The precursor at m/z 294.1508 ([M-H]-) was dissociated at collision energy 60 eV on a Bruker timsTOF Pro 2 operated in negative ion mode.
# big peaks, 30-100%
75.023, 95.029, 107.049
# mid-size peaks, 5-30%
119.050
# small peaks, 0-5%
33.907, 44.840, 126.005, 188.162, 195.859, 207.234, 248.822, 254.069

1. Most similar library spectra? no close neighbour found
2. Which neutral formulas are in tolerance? C16H22FNO3 (-1.0 ppm), C11H25N3O4S (+5.1 ppm), C12H26FN3S2 (+9.7 ppm); 18 CHNOPSFCl formulas within 10 ppm
3. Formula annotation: C16H22FNO3
4. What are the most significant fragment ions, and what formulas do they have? 119.050 C8H7O-; 107.049 C7H7O-; 95.029 C6H4F-; 75.023 C6H3-
5. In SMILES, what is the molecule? CCCC1(CO)CCN(C(C(=O)O)c2ccccc2F)C1
6. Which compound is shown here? 2-(2-fluorophenyl)-2-[3-(hydroxymethyl)-3-propylpyrrolidin-1-yl]acetic acid
